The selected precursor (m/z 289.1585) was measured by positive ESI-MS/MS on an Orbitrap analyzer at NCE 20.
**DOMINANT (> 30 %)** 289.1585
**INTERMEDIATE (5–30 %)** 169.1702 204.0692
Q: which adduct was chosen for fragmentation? [M+H]+. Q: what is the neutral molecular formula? C13H24N2O3S. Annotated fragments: 204.0692 C8H14NO3S+, 169.1702 C10H21N2+. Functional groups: amide; sulfone; tertiary amine; piperidine; pyrrolidine. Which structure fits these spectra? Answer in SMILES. CS(=O)(=O)CC(=O)N1CCCC1CN1CCCCC1.
